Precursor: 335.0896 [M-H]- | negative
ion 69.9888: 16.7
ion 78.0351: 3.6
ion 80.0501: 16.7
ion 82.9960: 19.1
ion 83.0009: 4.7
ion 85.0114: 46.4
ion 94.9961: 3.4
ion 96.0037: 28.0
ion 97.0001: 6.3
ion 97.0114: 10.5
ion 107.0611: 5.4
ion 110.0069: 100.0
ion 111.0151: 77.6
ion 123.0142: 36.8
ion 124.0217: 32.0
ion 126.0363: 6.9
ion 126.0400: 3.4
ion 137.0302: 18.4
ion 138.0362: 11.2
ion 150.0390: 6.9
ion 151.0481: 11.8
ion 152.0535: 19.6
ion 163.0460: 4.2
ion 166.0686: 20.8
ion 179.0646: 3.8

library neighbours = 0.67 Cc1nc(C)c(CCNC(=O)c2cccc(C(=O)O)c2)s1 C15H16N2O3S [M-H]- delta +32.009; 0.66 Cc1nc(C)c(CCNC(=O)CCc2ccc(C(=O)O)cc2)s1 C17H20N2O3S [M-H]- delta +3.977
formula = C16H20N2O2S2
fragments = 111.0151 C5H5NS-, 110.0069 C5H4NS-, 85.0114 C4H5S-
smiles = c1(C)sc(C2CCCN(Cc3ccc(C(=O)O)s3)C2)nc1C
instrument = Bruker timsTOF Pro 2
collision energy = 60 eV
ccs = 187.9
